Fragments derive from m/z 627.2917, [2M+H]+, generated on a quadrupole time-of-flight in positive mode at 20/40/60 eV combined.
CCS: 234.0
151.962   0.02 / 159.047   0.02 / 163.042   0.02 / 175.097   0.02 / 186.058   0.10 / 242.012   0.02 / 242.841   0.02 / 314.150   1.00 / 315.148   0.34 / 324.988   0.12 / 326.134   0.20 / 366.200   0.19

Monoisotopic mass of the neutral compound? 313.1426. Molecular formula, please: C17H19N3O3. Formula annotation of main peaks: 314.150 C17H20N3O3+. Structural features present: amide, benzene ring, pyrrolidine. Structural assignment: c1(C)nc(C(=O)N2CC(C)C(C(N)=O)C2)c(-c2ccccc2)o1.
